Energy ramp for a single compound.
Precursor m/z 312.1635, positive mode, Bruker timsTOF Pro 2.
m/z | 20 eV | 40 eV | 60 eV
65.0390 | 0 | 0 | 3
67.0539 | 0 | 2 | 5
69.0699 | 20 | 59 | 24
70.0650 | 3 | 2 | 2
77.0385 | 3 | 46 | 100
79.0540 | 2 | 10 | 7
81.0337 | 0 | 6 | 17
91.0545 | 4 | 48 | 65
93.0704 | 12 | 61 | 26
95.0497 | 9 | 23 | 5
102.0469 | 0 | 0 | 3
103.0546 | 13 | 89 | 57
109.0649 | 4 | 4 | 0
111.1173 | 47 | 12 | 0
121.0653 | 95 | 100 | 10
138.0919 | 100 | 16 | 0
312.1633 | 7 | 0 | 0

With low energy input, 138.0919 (C8H12NO+) is the prominent product ion; with high energy input, 77.0385 (C6H5+) is.
Q: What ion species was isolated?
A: [M+H]+
Q: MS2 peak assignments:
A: 138.0919 C8H12NO+; 121.0653 C8H9O+; 111.1173 C8H15+; 103.0546 C8H7+; 95.0497 C6H7O+; 93.0704 C7H9+; 91.0545 C7H7+; 81.0337 C5H5O+
Q: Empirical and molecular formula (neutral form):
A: C16H25NO3S
Q: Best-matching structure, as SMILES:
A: CC1(CS(=O)(=O)N2CCCC2c2ccco2)CCCCC1
